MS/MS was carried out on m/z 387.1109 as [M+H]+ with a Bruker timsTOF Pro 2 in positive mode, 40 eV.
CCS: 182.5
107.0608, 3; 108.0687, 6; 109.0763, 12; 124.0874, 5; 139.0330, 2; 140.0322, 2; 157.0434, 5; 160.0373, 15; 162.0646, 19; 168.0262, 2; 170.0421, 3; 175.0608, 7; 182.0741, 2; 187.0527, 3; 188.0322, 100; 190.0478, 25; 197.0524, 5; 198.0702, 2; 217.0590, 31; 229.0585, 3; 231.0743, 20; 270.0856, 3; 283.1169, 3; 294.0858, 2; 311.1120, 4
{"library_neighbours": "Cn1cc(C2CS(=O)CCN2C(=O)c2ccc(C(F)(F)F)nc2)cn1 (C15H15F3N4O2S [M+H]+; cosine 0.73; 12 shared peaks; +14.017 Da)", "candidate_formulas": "C16H17F3N4O2S (+3.1 ppm), C23H21Cl2F (+8.3 ppm), C10H22F4N4O3S2 (-8.6 ppm); 171 CHNOPSFCl formulas within 10 ppm", "formula": "C16H17F3N4O2S", "fragments": "231.0743 C10H10F3N2O+, 217.0590 C9H8F3N2O+, 190.0478 C8H7F3NO+, 188.0322 C8H5F3NO+, 162.0646 C8H8N3O+", "rdbe": "9", "smiles": "Cc1nc(C(F)(F)F)ccc1C(=O)N1CCS(=O)CC1c1cnn(C)c1"}
